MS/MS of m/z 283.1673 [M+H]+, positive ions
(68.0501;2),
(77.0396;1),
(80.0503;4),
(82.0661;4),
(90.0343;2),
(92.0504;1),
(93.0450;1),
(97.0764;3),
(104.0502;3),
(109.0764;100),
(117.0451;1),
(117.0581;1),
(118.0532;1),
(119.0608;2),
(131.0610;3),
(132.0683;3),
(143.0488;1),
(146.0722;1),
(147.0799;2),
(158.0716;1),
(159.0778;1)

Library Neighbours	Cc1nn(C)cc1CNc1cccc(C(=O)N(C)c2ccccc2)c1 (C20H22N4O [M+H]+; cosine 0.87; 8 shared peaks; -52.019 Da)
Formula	C15H18N6
Fragments	109.0764 C6H9N2+; 104.0502 C7H6N+; 80.0503 C5H6N+
Smiles	Cc1c(CNc2cccc(-c3ncn(C)n3)c2)cnn1C
Name	N-[(1,5-dimethyl-1H-pyrazol-4-yl)methyl]-3-(1-methyl-1H-1,2,4-triazol-3-yl)aniline
Instrument	Bruker timsTOF Pro 2
Collision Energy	60 eV
Ccs	163.2
